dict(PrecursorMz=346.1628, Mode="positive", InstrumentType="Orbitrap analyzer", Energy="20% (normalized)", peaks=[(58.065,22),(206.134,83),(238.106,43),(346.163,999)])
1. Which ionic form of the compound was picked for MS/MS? [M+H]+
2. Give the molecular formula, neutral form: C20H24FNOS
3. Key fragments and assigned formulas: 238.106 C13H17FNS+, 206.134 C13H17FN+
4. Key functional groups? methoxy, tertiary amine, thioether, benzene ring, piperidine, aryl fluoride
5. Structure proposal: COc1ccc(SCC2CN(C)CCC2c2ccc(F)cc2)cc1
6. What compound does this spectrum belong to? 4-({[4-(4-fluorophenyl)-1-methyl-3-piperidinyl]methyl}sulfanyl)phenyl methyl ether
